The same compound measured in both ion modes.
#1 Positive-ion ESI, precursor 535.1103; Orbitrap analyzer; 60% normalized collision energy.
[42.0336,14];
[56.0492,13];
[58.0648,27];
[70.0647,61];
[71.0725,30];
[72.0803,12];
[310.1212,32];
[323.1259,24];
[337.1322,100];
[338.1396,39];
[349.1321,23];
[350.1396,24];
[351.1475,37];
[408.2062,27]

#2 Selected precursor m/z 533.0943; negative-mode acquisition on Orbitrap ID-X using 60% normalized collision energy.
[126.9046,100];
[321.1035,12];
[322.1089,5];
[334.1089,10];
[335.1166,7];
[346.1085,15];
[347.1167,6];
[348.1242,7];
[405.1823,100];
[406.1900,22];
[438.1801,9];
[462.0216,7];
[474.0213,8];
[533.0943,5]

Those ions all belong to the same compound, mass 534.1030 from 535.1103 as [M+H]+, 534.1016 from 533.0943 as [M-H]-.
1. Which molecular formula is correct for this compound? C25H23IN6
2. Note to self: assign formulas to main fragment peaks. from the [M+H]+ precursor, 351.1475 C22H17N5+, 338.1396 C21H16N5+, 337.1322 C21H15N5+, 310.1212 C20H14N4+, 70.0647 C4H8N+
3. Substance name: ortho-iodoHoechst 33258
4. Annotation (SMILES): CN1CCN(c2ccc3nc(-c4ccc5nc(-c6ccccc6I)[nH]c5c4)[nH]c3c2)CC1
